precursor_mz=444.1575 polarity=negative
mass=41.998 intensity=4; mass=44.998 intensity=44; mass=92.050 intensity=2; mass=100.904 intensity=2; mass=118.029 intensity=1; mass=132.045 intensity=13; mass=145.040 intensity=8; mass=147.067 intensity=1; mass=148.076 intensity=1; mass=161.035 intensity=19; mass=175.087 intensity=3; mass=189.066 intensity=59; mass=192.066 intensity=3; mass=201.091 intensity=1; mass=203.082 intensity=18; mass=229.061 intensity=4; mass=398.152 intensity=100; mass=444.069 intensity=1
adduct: [M+HCOO]-
neutral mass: 399.1594
formula: C21H22FN3O4
fragments: 398.152 C21H21FN3O4-; 203.082 C11H11N2O2-; 189.066 C10H9N2O2-; 161.035 C8H5N2O2-; 132.045 C8H6NO-
diagnostic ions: 41.998 = cyanate
smiles: CCn1c(=O)c2ccccc2n(CC(=O)NC(C)c2cc(F)ccc2OC)c1=O
instrument: Orbitrap ID-X, MSn scans merged into one pseudo-MS2
collision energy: NCE 15/20/40/60 merged
